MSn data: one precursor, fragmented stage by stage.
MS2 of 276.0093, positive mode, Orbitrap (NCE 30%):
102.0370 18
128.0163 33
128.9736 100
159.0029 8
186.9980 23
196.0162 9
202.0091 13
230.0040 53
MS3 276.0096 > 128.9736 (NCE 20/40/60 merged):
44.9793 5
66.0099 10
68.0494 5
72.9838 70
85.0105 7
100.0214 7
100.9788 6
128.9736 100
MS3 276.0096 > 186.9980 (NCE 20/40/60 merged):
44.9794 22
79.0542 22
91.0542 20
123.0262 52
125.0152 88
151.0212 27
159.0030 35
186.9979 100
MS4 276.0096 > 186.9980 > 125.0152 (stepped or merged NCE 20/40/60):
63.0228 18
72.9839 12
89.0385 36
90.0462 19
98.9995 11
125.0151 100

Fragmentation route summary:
C10H11ClNO4S+ -(C5H9NO2S)-> C5H2ClO2+
adduct	[M+H]+
formula	C10H10ClNO4S
smiles	C1SCCC1(NC(=O)c1ccc(Cl)o1)C(=O)O
